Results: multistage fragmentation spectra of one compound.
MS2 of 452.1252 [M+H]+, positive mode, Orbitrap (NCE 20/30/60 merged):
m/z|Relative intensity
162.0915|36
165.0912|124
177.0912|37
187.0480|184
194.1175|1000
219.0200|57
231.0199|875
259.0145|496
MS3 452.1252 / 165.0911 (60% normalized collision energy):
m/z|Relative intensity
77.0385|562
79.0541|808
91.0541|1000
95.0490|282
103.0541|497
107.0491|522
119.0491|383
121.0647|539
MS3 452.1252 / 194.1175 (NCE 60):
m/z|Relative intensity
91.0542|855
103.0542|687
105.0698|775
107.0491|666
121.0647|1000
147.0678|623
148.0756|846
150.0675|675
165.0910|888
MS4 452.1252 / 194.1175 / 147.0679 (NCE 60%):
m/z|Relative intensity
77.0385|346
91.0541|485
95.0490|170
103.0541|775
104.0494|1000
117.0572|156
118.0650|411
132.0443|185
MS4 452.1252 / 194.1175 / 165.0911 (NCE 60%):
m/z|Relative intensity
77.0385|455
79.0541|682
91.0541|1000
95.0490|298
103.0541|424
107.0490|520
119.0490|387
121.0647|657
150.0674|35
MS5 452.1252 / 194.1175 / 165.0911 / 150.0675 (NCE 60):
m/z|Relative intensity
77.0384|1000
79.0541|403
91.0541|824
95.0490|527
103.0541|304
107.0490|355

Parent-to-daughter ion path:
C21H21F3N3O3S+, minus C11H8F3N3OS gives C10H13O2+
C21H21F3N3O3S+, minus C10H5F3N2OS gives C11H16NO2+, minus C2H7O gives C9H9NO+
C21H21F3N3O3S+, minus C10H5F3N2OS gives C11H16NO2+, minus CH3N gives C10H13O2+, minus CH3 gives C9H10O2+
- Elemental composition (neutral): C21H20F3N3O3S
- Write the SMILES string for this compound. c12cc(OC)c(OC)cc1CCN(C(=O)CSc1nc(C)cc(C(F)(F)F)c1C#N)C2
